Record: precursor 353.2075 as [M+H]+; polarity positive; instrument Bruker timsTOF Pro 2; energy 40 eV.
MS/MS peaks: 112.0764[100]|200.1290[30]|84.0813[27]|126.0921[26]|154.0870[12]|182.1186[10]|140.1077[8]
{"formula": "C18H28N2O5", "smiles": "COC(=O)C1CC2C(CCC(C)N2C(=O)C2CCCN(C(C)=O)C2)O1"}
